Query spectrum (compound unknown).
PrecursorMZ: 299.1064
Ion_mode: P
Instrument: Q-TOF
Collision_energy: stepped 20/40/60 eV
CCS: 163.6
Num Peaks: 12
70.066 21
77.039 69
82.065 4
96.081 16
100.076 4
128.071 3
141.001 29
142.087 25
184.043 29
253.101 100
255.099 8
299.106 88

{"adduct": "[M+H]+", "formula": "C13H18N2O4S", "smiles": "c1ccccc1S(=O)(=O)NCCN1CCCC1C(=O)O"}
